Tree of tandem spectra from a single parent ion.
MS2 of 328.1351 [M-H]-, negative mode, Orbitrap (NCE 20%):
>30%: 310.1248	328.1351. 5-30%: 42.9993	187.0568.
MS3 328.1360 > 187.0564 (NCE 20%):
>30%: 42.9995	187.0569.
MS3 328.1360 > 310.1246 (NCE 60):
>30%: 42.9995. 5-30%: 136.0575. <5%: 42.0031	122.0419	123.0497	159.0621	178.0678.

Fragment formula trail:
C17H19BNO5- -(C7H11NO2)-> C10H8BO3-
C17H19BNO5- -(H2O)-> C17H17BNO4-
{"formula": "C17H20BNO5", "smiles": "C(=O)(NC(Cc1coc2ccccc12)B(O)O)C1CC2CCC1O2"}
